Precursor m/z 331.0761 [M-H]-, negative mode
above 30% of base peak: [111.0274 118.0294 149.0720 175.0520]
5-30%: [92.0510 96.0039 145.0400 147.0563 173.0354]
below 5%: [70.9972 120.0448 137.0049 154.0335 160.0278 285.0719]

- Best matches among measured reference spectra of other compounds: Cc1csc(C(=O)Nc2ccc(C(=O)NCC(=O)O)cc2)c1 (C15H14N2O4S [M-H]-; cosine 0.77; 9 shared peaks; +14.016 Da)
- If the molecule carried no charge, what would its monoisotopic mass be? 332.0831
- Formulas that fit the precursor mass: C16H16N2O4S (+0.9 ppm), C12H19ClF2O6 (-1.3 ppm), C9H11ClF2N10 (+2.7 ppm), C11H22FO6PS (-7.5 ppm); 85 CHNOPSFCl formulas within 10 ppm
- What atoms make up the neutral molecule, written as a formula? C16H16N2O4S
- Annotate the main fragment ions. 175.0520 C9H7N2O2-, 173.0354 C9H5N2O2-, 149.0720 C8H9N2O-, 147.0563 C8H7N2O-, 118.0294 C7H4NO-, 111.0274 C6H7S-, 96.0039 C5H4S-, 92.0510 C6H6N-
- Best-matching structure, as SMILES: Cc1cc(C(=O)Nc2cccc(C(=O)NCC(=O)O)c2)sc1C
- Instrument: Bruker timsTOF Pro 2
- Which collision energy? 40 eV
- Collision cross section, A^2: 183.2
